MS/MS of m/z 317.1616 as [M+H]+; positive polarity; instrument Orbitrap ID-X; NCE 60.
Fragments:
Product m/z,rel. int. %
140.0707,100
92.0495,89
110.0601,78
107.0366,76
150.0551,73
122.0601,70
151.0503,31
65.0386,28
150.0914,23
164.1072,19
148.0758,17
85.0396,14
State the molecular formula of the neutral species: C16H20N4O3. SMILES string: O(C)c1cncc(C(=O)NC2CCCC2Oc2cn[nH]c2)c1C.
